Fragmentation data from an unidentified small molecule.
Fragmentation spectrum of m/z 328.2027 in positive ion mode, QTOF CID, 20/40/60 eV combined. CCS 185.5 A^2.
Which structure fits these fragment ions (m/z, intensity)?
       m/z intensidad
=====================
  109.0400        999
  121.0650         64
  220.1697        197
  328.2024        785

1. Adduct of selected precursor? [M+H]+
2. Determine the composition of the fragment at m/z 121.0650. C8H9O+
3. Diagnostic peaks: 121.0650 = methoxybenzyl
4. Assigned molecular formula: C19H25N3O2
5. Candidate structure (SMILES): COc1ccc(CCC2CCN(C(=O)c3cc(C)n[nH]3)CC2)cc1
6. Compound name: 4-[2-(4-methoxyphenyl)ethyl]-1-(3-methyl-1H-pyrazole-5-carbonyl)piperidine
